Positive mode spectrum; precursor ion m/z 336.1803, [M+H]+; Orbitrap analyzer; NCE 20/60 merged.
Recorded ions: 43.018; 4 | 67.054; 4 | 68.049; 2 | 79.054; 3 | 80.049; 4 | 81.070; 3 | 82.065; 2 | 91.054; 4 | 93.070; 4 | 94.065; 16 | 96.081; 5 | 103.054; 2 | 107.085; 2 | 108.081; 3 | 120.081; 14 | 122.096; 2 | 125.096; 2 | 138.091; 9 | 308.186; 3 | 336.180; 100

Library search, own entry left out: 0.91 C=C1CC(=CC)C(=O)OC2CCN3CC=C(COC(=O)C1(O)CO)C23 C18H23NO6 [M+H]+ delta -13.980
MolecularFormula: C18H25NO5
Biosynthetic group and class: Alkaloids; Ornithine alkaloids; Pyrrolizidine alkaloids
Functional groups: lactone, alcohol, tertiary amine, pyrrolidine
Give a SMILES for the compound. CC=C1CC(C)C(C)(O)C(=O)OCC2=CCN3CCC(OC1=O)C23
Q: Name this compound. Senecionine
Biological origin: Senecio vulgaris, Senecio rosmarinifolius, Jacobaea vulgaris and 116 more
